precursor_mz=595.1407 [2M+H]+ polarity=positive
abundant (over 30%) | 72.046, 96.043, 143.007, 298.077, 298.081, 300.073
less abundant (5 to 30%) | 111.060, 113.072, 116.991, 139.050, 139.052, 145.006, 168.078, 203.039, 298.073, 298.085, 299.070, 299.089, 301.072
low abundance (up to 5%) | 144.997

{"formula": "C13H13ClFN3O2", "fragments": "113.072 C5H9N2O+; 96.043 C5H6NO+; 72.046 C3H6NO+", "smiles": "Cc1cc(CNC(=O)NCc2ccc(F)c(Cl)c2)on1", "instrument": "Bruker timsTOF Pro 2", "collision_energy": "40 eV", "ccs": "222.8"}
